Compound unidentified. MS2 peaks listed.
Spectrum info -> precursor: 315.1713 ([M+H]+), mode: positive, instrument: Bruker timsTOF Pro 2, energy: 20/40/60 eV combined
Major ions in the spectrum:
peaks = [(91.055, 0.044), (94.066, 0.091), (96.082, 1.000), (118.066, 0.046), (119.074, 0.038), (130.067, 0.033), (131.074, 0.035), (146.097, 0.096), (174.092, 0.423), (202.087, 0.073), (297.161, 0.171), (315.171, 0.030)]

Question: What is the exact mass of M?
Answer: 314.1630
Question: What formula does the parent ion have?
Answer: C18H23N2O3+
Question: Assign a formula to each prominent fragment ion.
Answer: 297.161 C18H21N2O2+, 174.092 C11H12NO+, 146.097 C10H12N+, 96.082 C6H10N+, 94.066 C6H8N+
Question: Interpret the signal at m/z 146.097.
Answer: C10H12N+
Question: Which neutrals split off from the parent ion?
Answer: H2O (water) to 297.161
Question: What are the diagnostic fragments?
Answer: 91.055 = benzyl/tropylium
Question: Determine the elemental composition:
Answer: C18H22N2O3
Question: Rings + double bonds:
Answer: 9
Question: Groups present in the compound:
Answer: amide; lactam; alcohol; benzene ring; pyrrolidine
Question: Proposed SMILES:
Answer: O=C(Cc1cccc(N2CCCC2=O)c1)N1CC(O)C2(CC2)C1
